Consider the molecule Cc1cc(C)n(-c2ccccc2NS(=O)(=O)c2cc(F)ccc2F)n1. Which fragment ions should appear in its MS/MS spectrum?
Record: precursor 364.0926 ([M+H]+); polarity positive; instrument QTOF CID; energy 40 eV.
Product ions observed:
over 30%: 145.0765 172.0874 [C10H10N3+] 187.1107. 5 to 30%: 131.0609 132.0678 133.0763 147.0913 169.0765 [C11H9N2+] 170.0839 [C11H10N2+] 171.0918 [C11H11N2+] 186.1029 [C11H12N3+]. up to 5%: 119.0607 159.0924.
